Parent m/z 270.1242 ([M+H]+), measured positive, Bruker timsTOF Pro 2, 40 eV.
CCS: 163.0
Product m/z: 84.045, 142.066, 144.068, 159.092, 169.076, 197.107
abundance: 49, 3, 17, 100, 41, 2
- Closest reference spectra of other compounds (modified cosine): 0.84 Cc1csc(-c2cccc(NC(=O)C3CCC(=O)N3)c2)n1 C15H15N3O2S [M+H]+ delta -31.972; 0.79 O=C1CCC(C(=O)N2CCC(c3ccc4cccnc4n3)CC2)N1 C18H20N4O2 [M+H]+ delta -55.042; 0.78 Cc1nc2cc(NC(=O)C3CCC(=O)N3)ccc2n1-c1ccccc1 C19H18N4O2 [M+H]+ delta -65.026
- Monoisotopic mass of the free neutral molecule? 269.1164
- What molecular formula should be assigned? C15H15N3O2
- What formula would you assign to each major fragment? 169.076 C11H9N2+; 159.092 C10H11N2+; 84.045 C4H6NO+
- How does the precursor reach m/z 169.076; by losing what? C4H7NO2
- Substructures: amide; lactam; benzene ring; pyridine
- Structure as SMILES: Cc1cc(NC(=O)C2CCC(=O)N2)c2ncccc2c1
